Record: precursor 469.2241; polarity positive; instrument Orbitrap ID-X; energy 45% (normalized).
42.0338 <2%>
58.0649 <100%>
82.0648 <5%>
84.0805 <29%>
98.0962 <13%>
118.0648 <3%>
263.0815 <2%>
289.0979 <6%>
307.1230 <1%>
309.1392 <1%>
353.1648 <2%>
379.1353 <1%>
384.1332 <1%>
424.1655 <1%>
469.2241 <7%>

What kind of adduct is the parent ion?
[M+H]+
Monoisotopic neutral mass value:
468.2161
What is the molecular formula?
C28H28N4O3
Any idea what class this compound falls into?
Phenylpropanoids and polyketides / Macrolactams
Tentative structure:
CN(C)CC1CCn2cc(c3ccccc32)C2=C(C(=O)NC2=O)c2cn(c3ccccc23)CCO1
So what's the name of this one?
Ruboxistaurin
